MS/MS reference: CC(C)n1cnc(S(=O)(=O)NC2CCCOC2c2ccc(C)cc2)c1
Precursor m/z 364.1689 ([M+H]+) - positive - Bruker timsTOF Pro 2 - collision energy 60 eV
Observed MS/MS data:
tall at m/z 105.071 [C8H9+].
medium at m/z 91.055 [C7H7+]; 103.055 [C8H7+]; 130.992 [C3H3N2O2S+]; 131.074 [C9H9N+]; 146.097 [C10H12N+].
short at m/z 77.040 [C6H5+]; 79.055 [C6H7+]; 130.073; 131.086 [C10H11+]; 142.078 [C11H10+]; 173.039.
CCS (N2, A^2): 183.1
